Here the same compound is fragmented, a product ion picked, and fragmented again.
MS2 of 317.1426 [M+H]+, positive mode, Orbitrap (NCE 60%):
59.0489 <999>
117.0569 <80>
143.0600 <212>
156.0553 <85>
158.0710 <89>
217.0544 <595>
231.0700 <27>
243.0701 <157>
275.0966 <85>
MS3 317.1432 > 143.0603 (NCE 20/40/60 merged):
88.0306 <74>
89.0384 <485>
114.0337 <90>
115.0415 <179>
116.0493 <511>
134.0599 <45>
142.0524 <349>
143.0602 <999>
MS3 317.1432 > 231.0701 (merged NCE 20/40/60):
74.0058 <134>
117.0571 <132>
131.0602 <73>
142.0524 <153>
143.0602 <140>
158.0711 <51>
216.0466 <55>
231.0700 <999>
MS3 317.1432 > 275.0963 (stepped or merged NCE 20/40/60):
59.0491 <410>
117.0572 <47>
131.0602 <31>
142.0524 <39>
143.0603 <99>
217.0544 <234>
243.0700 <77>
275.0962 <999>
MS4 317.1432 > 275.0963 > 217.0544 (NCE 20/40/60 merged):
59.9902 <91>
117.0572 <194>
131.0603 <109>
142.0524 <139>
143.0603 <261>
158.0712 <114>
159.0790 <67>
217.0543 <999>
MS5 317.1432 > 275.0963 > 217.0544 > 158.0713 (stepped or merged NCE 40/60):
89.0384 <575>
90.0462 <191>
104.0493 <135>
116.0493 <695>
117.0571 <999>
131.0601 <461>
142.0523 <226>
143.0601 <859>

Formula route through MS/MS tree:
C16H21N4OS+ -(C5H10O)-> C11H11N4S+
C16H21N4OS+ -(C3H6)-> C13H15N4OS+ -(C3H6O)-> C10H9N4S+ -(CHNS)-> C9H8N3+
Molecular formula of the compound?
C16H20N4OS
Structure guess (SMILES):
COCCn1c(SC(C)C)nnc1-c1c[nH]c2ccccc12
